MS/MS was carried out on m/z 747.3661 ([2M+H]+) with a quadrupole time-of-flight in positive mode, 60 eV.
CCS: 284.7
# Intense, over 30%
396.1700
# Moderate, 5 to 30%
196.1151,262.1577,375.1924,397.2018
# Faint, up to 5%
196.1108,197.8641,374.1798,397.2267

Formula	C20H24FN3O3
Smiles	[nH]1nc(C(=O)N2CCC(Oc3ccccc3F)CC2)c2c1C(C)OC(C)C2
